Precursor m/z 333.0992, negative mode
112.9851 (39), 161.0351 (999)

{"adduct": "[M-H]-", "formula": "C18H14N4O3", "fragments": "161.0351 C8H5N2O2-", "groups": "imide, nitrile, urea, benzene ring", "smiles": "c1cc2c(cc1NC(=O)NC(C)c1ccc(C#N)cc1)C(=O)NC2=O", "instrument": "Orbitrap ID-X", "collision_energy": "NCE 30"}
